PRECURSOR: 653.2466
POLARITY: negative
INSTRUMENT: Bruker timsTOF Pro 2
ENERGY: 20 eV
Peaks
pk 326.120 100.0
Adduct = [2M-H]-
Formula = C19H18FNO3
